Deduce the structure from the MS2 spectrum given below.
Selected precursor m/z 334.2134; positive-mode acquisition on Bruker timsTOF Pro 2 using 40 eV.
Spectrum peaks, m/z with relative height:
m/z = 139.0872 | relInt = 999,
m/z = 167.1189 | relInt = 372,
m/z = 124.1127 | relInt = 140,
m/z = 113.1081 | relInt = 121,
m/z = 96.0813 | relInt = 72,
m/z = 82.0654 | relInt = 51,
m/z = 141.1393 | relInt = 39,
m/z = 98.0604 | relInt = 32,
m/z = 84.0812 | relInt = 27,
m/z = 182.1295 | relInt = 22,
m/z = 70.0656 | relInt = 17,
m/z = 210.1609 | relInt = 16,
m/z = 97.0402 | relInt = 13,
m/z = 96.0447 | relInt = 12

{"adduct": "[M+H]+", "formula": "C18H27N3O3", "smiles": "C(COc1ccc(OC)cc1)NC(=O)N1CCC(N2CCCC2)C1", "name": "N-[2-(4-methoxyphenoxy)ethyl]-[1,3'-bipyrrolidine]-1'-carboxamide"}
